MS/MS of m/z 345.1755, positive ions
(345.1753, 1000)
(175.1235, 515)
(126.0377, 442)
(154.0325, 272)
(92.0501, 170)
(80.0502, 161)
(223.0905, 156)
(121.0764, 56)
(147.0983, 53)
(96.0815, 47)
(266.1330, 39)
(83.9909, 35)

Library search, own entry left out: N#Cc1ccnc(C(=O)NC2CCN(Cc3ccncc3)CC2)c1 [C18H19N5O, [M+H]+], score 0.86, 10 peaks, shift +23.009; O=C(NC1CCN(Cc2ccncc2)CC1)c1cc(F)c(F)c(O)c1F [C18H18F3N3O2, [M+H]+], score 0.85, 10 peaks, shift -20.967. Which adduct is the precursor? [M+H]+. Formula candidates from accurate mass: C13H19F3N8 (-0.7 ppm), C18H30ClO2P (+3.0 ppm), C18H24N4OS (+3.3 ppm), C13H24F4N4S (+7.1 ppm), C15H20N8O2 (-7.8 ppm); 49 CHNOPSFCl formulas within 10 ppm. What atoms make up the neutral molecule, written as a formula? C18H24N4OS. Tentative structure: C(c1ccncc1)N1CCC(NC(=O)c2cnc(CCC)s2)CC1. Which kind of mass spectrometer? Bruker timsTOF Pro 2. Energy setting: 20/40/60 eV combined. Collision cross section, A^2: 189.7.
